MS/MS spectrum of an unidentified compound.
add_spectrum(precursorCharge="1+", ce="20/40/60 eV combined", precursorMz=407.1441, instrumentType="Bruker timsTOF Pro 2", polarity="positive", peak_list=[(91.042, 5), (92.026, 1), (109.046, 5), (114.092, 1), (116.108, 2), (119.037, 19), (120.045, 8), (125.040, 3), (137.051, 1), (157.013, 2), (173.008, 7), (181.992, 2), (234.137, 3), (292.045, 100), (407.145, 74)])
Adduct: [M+H]+
Formula: C20H23FN2O4S
Smiles: Cc1ccc(S(=O)(=O)Nc2ccc(C(=O)N3CCC(CO)CC3)cc2)c(F)c1
